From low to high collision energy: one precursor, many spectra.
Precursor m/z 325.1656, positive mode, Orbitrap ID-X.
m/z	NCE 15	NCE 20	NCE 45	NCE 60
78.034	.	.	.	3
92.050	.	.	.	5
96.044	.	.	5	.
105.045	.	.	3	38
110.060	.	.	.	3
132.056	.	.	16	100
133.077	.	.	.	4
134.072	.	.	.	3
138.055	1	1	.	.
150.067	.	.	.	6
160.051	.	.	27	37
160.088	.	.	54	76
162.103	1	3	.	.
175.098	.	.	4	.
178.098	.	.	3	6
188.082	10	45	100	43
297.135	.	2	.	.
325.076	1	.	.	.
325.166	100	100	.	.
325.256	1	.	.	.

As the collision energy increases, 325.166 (C18H21N4O2+) gives way to 132.056 (C7H6N3+) as the dominant ion.
ADDUCT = [M+H]+
FORMULA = C18H20N4O2
SMILES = CCOc1cccc(NC(=O)c2cc3cnn(CC)c3nc2C)c1
